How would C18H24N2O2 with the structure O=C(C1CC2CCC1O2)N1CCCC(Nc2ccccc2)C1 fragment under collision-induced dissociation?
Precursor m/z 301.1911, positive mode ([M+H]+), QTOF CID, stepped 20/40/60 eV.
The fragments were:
84.082 999
208.134 707
301.192 698
79.055 79
81.034 51
97.066 40
77.040 39
177.139 35
